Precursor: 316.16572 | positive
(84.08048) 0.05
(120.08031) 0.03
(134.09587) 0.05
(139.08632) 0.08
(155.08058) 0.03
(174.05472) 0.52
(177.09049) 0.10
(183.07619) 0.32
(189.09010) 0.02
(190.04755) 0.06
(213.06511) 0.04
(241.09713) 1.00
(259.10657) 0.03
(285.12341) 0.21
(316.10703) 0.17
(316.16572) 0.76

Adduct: [M+H]+
Neutral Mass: 315.1583
Formula: C17H21N3O3
Fragments: 285.12341 C16H17N2O3+, 241.09713 C14H13N2O2+, 213.06511 C12H9N2O2+, 139.08632 C7H11N2O+
Smiles: CCOc1ccc(Nc2ncccc2C(=O)NCC(C)O)cc1
Instrument: Orbitrap ID-X
Collision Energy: 20% (normalized)
